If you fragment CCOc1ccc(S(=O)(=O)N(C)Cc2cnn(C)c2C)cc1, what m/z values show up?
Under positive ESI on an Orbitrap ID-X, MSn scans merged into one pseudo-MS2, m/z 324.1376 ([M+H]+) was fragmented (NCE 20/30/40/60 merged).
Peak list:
51.0229 [0.225]
56.0494 [0.170]
63.0228 [0.158] "C5H3+"
65.0384 [0.488] "C5H5+"
77.0384 [0.201] "C6H5+"
81.0333 [0.080]
91.0541 [1.000] "C7H7+"
92.0256 [0.088] "C6H4O+"
95.0490 [0.264] "C6H7O+"
109.0282 [0.206]
109.0757 [0.318] "C6H9N2+"
110.0834 [0.094] "C6H10N2+"
111.0439 [0.087]
137.0595 [0.103]
139.0752 [0.396]
149.0707 [0.448]
163.0752 [0.062]
185.0266 [0.709] "C8H9O3S+"
228.0690 [0.199] "C10H14NO3S+"
324.1375 [0.300] "C15H22N3O3S+"
